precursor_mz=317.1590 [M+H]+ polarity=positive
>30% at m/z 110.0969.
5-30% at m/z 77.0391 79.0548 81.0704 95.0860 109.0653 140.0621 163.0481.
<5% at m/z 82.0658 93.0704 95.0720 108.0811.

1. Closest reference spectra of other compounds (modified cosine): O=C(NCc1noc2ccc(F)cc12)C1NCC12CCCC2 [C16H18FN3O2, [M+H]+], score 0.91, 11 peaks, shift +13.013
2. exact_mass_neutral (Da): 316.1511
3. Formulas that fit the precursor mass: C13H26F2O4S (-0.8 ppm), C14H19F3N4O (+2.0 ppm), C19H24O2S (+6.4 ppm), C11H23F3N4OS (-8.7 ppm); 38 CHNOPSFCl formulas within 10 ppm
4. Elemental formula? C14H19F3N4O
5. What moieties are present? amide; secondary amine; pyrazole; trifluoromethyl
6. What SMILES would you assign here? Cn1ncc(C(F)(F)F)c1CNC(=O)C1NCC12CCCC2
7. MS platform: Bruker timsTOF Pro 2
8. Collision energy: 40 eV
9. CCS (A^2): 171.5
